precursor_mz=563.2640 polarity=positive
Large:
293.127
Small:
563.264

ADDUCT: [2M+Na]+
FORMULA: C16H18N2O2
INSTRUMENT: Bruker timsTOF Pro 2
COLLISION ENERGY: stepped 20/40/60 eV
CCS: 240.7
